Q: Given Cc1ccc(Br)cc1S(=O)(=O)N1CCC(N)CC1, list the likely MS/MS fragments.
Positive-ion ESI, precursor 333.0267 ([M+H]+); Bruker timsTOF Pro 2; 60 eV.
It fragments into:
#m/z (Th), Height (%), assignment
82.0648, 4, C5H8N+
89.0388, 42, C7H5+
90.0464, 45, C7H6+
168.9652, 100, C7H6Br+
